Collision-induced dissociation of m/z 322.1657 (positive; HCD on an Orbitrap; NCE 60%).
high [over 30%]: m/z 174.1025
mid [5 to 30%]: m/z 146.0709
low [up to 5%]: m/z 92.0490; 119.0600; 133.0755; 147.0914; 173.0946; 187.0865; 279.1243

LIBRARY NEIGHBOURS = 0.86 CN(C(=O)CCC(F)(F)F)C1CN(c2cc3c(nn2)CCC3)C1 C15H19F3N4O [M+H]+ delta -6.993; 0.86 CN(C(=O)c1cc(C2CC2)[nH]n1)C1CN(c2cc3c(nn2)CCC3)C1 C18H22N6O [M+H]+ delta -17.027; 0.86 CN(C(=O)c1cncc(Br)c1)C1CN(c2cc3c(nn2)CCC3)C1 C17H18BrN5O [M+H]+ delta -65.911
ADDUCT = [M+H]+
FORMULA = C18H19N5O
PRECURSOR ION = C18H20N5O+
SMILES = CN(c1nc2ccccc2o1)C1CN(c2cc3c(nn2)CCC3)C1
